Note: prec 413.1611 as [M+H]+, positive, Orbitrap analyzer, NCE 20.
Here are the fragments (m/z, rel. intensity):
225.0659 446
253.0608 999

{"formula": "C24H20N4O3", "smiles": "O=C(CN1C(=O)c2cccnc2Oc2ccccc21)NCCc1c[nH]c2ccccc12"}
